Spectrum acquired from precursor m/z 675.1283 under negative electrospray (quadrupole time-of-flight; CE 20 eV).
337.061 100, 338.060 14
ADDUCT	[2M-H]-
FORMULA	C13H14N4O5S
PRECURSOR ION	C26H27N8O10S2-
FRAGMENTS	337.061 C13H13N4O5S-
